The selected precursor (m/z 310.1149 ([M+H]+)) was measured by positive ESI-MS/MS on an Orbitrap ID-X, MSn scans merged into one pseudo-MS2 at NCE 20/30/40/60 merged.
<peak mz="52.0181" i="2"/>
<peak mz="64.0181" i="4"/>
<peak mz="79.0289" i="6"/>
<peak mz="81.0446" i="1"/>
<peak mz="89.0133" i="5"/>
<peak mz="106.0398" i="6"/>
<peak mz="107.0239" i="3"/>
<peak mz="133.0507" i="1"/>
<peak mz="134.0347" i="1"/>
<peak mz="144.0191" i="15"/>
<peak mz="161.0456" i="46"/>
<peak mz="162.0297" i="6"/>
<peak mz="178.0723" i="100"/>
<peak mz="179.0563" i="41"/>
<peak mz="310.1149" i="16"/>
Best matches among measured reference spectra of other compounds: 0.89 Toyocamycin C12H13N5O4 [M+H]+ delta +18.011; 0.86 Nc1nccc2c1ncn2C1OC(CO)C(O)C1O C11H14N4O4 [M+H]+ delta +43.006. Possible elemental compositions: C12H21ClFN3OS (-0.5 ppm), C12H15N5O5 (+1.0 ppm), C13H19N5S2 (-1.8 ppm), C10H20N3O6P (-4.4 ppm); 19 CHNOPSFCl formulas within 5 ppm. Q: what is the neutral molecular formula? C12H15N5O5. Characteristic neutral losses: C5H8O4 (an anhydropentose) to 178.0723. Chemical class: Nucleosides, nucleotides, and analogues / Pyrrolopyrimidine nucleosides and nucleotides. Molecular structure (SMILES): C1(O)C(O)C(CO)OC1n1cc(C(N)=O)c2c(N)ncnc21. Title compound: sangivamycin.
